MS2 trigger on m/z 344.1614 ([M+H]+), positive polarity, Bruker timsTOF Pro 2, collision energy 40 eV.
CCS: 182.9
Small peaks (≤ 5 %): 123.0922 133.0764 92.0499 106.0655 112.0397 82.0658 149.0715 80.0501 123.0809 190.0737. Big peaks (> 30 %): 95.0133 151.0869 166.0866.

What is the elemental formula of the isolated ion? C18H22N3O4+. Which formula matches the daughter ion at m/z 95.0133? C5H3O2+. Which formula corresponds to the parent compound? C18H21N3O4. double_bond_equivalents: 10. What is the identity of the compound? N-(3-methyl-1-{6-methyl-1H,2H,3H-pyrido[2,3-b][1,4]oxazin-1-yl}-1-oxobutan-2-yl)furan-2-carboxamide. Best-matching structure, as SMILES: Cc1ccc2c(n1)OCCN2C(=O)C(NC(=O)c1ccco1)C(C)C.
